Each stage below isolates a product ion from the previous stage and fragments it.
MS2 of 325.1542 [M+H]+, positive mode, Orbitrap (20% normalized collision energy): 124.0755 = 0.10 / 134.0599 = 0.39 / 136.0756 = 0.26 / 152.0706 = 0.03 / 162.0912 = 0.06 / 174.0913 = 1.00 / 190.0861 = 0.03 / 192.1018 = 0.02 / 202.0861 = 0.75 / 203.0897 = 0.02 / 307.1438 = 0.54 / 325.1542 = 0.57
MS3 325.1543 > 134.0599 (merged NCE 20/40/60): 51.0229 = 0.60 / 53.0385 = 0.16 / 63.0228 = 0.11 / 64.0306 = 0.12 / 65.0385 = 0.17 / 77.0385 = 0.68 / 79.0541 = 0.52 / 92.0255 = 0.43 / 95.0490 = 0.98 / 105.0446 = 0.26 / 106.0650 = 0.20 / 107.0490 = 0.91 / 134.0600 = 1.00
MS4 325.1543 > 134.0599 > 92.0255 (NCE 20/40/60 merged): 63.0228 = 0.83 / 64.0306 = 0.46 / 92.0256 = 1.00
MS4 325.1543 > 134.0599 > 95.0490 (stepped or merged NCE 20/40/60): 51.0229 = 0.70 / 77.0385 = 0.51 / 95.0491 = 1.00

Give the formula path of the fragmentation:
C19H21N2O3+ -(C11H13NO2)-> C8H8NO+ -(C2H4N)-> C6H4O+
C19H21N2O3+ -(C11H13NO2)-> C8H8NO+ -(C2HN)-> C6H7O+
Formula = C19H20N2O3
Smiles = COc1ccccc1NC1C=CC(=O)C1Nc1ccccc1OC
